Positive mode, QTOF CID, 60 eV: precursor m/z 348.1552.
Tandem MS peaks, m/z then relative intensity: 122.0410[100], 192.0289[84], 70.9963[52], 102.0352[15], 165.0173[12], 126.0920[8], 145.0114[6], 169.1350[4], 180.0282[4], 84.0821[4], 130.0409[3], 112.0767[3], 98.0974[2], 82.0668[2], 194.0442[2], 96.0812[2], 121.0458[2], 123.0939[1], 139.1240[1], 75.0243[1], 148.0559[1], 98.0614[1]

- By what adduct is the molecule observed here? [M+H]+
- what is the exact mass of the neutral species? 347.1468
- Write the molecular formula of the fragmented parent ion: C18H23FN3OS+
- Write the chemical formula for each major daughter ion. 192.0289 C10H7FNS+, 169.1350 C9H17N2O+, 126.0920 C7H12NO+
- Give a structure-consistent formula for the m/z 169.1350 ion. C9H17N2O+
- Neutral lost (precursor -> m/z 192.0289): C8H16N2O
- Which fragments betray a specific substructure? 84.0821 = tetrahydropyridinium (piperidine type)
- Neutral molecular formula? C18H22FN3OS
- What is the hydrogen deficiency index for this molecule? 9
- What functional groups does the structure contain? amide; tertiary amine; benzene ring; piperidine; thiazole; aryl fluoride
- What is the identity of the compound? N-ethyl-1-{[2-(2-fluorophenyl)-1,3-thiazol-4-yl]methyl}piperidine-3-carboxamide
- What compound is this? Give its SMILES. CCNC(=O)C1CCCN(Cc2csc(-c3ccccc3F)n2)C1
